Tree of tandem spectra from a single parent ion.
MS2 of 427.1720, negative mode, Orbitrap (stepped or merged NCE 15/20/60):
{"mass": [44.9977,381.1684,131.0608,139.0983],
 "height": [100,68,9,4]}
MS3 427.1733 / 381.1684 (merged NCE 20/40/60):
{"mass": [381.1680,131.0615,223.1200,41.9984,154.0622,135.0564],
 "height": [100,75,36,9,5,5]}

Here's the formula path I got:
C20H23N6O5-, minus CH2O2 gives C19H21N6O3-
{"adduct": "[M+HCOO]-", "formula": "C19H22N6O3", "smiles": "Cn1c(N2CCC(NC(=O)Cc3cn4ccccc4n3)C2)cc(=O)n(C)c1=O"}
